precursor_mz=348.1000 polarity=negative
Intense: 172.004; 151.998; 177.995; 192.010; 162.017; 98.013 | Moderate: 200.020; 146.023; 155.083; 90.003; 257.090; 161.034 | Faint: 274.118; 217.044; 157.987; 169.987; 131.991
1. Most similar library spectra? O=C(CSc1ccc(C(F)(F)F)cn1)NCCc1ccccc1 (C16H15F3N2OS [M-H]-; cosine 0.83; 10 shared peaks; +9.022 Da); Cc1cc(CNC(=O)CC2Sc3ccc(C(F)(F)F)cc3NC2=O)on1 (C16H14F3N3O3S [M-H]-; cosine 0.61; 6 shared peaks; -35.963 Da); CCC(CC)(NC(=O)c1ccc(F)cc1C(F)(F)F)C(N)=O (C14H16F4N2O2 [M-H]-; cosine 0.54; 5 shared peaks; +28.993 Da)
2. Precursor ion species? [M-H]-
3. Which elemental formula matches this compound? C14H18F3N3O2S
4. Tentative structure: CC(C)(C)C(NC(=O)CSc1ccc(C(F)(F)F)cn1)C(N)=O
5. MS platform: Bruker timsTOF Pro 2
6. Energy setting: 40 eV
7. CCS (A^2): 176.2
